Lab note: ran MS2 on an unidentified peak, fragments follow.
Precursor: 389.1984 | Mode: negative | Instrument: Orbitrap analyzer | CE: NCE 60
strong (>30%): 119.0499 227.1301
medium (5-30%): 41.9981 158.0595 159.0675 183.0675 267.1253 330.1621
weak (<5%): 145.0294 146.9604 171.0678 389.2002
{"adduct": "[M-H]-", "formula": "C23H26N4O2", "smiles": "COc1ccc(CCC(=O)Nc2ccc3ncnc(N4CCCCC4)c3c2)cc1", "name": "3-(4-METHOXYPHENYL)-N-[4-(PIPERIDIN-1-YL)QUINAZOLIN-6-YL]PROPANAMIDE"}
